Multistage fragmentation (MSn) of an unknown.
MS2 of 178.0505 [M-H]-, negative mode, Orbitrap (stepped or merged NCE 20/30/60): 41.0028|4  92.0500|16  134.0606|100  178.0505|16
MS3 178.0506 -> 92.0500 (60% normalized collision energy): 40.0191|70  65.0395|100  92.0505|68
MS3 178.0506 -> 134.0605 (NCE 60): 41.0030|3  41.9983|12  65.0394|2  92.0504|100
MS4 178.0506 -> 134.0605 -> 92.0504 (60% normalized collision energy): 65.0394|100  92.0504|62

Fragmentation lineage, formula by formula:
C9H8NO3- -(C3H2O3)-> C6H6N-
C9H8NO3- -(CO2)-> C8H8NO- -(C2H2O)-> C6H6N-
{"formula": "C9H9NO3", "name": "4-Acetamidobenzoic acid", "smiles": "CC(=O)Nc1ccc(C(=O)O)cc1"}
